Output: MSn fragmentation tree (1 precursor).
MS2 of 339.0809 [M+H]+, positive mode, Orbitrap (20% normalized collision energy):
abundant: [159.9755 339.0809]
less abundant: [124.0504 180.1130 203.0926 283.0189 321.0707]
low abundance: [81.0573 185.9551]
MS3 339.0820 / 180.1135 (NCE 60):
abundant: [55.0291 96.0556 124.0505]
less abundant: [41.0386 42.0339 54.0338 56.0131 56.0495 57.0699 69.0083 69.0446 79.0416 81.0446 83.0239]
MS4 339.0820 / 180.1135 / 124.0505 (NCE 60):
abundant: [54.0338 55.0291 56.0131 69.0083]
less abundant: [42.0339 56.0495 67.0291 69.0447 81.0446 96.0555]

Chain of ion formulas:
C14H20BrN4O+, minus C5H6BrN gives C9H14N3O+, minus C4H8 gives C5H6N3O+
Predicted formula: C14H19BrN4O. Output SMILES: CCC(C)n1nc(NC(=O)c2cc(Br)cn2C)cc1C.
